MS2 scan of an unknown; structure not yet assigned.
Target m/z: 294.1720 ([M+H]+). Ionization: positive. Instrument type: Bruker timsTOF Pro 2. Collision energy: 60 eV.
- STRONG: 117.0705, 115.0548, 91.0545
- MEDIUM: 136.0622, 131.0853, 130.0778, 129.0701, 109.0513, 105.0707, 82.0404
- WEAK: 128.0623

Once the [M+H]+ adduct is accounted for, M = 294.1720 - 1.0073 = 293.1647 Da.
The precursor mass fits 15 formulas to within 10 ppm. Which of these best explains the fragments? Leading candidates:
C14H20FN5O -1.6 ppm, 100%
C17H19N5 +2.3 ppm, 100%
C16H24ClN3 -3.9 ppm, 89%
C16H23NO4 +6.9 ppm, 82%
C14H23N5S -9.2 ppm, 100%
Rather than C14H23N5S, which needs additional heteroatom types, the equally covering C17H19N5 is selected (+2.3 ppm, RDBE 11).
Working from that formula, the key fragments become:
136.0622 C5H6N5+, loss of C12H14
129.0701 C10H9+, loss of C7H11N5
117.0705 C9H9+, loss of C8H11N5
115.0548 C9H7+, loss of C8H13N5
91.0545 C7H7+, loss of C10H13N5; benzyl/tropylium
These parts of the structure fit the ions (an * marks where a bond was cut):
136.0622 *Nc1nccn2cnnc12
91.0545 *Cc1ccccc1*
Record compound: N-(2,2-dimethyl-1,2,3,4-tetrahydronaphthalen-1-yl)-[1,2,4]triazolo[4,3-a]pyrazin-8-amine [C17H19N5] c12nncn1ccnc2NC1c2ccccc2CCC1(C)C
